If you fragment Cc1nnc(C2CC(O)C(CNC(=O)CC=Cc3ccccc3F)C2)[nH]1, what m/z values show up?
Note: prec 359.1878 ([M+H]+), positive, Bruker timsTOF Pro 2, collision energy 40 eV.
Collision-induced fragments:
- large [>30%]: 162.103
- medium [5-30%]: 135.061 [C9H8F+], 134.072 [C7H8N3+], 147.079 [C10H11O+], 150.103 [C8H12N3+]
- small [<5%]: 179.129 [C9H15N4+], 109.045 [C7H6F+], 84.056 [C3H6N3+]
